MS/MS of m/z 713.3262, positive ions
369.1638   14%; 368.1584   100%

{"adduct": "[2M+Na]+", "formula": "C18H23N3O4", "instrument": "Bruker timsTOF Pro 2", "collision_energy": "stepped 20/40/60 eV", "ccs": "260.9"}
